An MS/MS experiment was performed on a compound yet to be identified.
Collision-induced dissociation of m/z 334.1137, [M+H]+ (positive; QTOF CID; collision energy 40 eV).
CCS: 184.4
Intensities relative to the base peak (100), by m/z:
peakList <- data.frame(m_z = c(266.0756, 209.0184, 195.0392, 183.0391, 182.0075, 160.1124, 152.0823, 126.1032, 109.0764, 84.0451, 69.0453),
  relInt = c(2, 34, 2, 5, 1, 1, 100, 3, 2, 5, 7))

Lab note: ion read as [M+H]+, so M = 334.1137 - 1.0073 = 333.1064 Da.
Candidates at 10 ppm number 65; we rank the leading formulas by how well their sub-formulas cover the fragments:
C15H16FN5OS +1.4 ppm, 100%
C14H15N5O5 -2.7 ppm, 100%
C12H14F3N5O3 +4.7 ppm, 100%
NOTE: C15H16FN5OS and C14H15N5O5 tie on coverage -> reporting C15H16FN5OS (+1.4 ppm, RDBE 10)
Fragment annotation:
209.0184 C9H6FN2OS+, loss of C6H11N3
183.0391 C8H8FN2S+, loss of C7H9N3O
152.0823 C7H10N3O+, loss of C8H7FN2S
84.0451 C4H6NO+, loss of C11H11FN4S
69.0453 C3H5N2+, loss of C12H12FN3OS
Interpreted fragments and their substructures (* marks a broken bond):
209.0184 *C(=O)Nc1nc2cc(F)c(C)cc2s1
183.0391 *Nc1nc2cc(F)c(C)cc2s1
152.0823 *C(=O)NCCCn1ccnc1
84.0451 *CCCNC(*)=O
The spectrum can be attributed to 3-(5-fluoro-6-methyl-1,3-benzothiazol-2-yl)-1-[3-(1H-imidazol-1-yl)propyl]urea, C15H16FN5OS, Cc1cc2sc(NC(=O)NCCCn3ccnc3)nc2cc1F.
